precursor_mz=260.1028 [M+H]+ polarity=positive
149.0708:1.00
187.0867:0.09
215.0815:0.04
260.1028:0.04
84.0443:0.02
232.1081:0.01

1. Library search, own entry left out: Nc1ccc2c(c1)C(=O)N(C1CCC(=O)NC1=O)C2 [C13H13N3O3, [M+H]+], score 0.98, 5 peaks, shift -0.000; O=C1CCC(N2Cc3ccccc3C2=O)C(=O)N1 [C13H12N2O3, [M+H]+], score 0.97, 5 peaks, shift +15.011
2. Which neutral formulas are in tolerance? C11H15F2N3S (+0.2 ppm), C13H13N3O3 (-0.6 ppm), C7H14N7O2P (+3.3 ppm), C8H13F4N3O2 (+4.4 ppm), C7H19Cl2N5O (-4.4 ppm); 10 CHNOPSFCl formulas within 5 ppm
3. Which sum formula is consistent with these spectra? C13H13N3O3
4. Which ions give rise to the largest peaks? 215.0815 C12H11N2O2+, 187.0867 C11H11N2O+, 149.0708 C8H9N2O+
5. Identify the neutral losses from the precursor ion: CH3NO (formamide (or NH3 + CO)) to 215.0815
6. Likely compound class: Organoheterocyclic compounds > Isoindoles and derivatives > Isoindolines
7. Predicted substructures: lactam; imide; aniline nitrogen; benzene ring
8. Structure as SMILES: Nc1cccc2c1CN(C1CCC(=O)NC1=O)C2=O
9. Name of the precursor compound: Lenalidomide
10. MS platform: Orbitrap ID-X
11. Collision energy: 20% (normalized)
